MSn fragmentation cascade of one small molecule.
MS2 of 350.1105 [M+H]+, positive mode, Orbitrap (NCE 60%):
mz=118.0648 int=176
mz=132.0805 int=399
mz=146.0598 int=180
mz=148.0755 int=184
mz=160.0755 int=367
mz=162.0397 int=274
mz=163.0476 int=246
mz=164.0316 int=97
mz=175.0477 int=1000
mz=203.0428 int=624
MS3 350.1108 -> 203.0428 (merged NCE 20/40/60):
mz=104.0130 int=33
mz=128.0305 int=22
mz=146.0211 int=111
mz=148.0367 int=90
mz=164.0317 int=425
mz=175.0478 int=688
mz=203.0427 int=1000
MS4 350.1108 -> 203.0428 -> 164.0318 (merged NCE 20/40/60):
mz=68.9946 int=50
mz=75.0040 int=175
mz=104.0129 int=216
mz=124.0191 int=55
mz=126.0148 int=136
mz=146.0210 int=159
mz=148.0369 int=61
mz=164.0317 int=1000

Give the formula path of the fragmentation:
C17H15F3N3O2+ -(C9H9NO)-> C8H6F3N2O+ -(C2HN)-> C6H5F3NO+
{"formula": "C17H14F3N3O2", "smiles": "Cn1ccc2c(OCC(=O)Nc3ccc(C(F)(F)F)cn3)cccc21", "name": "EiM08-38356"}
